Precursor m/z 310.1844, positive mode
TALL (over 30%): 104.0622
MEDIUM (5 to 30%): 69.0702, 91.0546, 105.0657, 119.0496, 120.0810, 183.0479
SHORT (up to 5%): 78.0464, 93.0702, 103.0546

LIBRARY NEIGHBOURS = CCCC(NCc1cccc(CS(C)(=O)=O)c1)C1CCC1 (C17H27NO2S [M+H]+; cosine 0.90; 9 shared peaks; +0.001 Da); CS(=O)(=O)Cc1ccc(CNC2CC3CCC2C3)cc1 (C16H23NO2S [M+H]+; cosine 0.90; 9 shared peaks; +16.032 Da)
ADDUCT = [M+H]+
FORMULA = C17H27NO2S
PRECURSOR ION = C17H28NO2S+
FRAGMENTS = 183.0479 C9H11O2S+, 120.0810 C8H10N+, 104.0622 C8H8+, 103.0546 C8H7+, 93.0702 C7H9+, 91.0546 C7H7+, 78.0464 C6H6+, 69.0702 C5H9+
DIAGNOSTIC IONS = 91.0546 = benzyl/tropylium
SMILES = O=S(C)(=O)Cc1ccc(CNC2CCC(C)C(C)C2)cc1
INSTRUMENT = Bruker timsTOF Pro 2
COLLISION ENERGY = 40 eV
CCS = 180.6
